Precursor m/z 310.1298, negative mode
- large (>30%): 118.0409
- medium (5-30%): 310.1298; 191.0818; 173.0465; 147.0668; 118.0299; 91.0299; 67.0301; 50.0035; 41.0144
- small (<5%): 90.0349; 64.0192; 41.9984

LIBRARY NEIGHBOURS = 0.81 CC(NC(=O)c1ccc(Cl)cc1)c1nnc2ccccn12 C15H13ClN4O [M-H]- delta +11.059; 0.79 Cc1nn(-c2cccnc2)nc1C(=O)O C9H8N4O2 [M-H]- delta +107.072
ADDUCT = [M-H]-
NEUTRAL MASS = 311.1382
FORMULA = C16H17N5O2
FRAGMENTS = 191.0818 C10H11N2O2-, 173.0465 C8H5N4O-, 118.0409 C6H4N3-, 118.0299 C7H4NO-, 41.0144 CHN2-
SMILES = COc1ccc(CNC(=O)NCc2nnc3ccccn23)cc1
INSTRUMENT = Orbitrap ID-X, MSn scans merged into one pseudo-MS2
COLLISION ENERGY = merged NCE 20/30/40/60
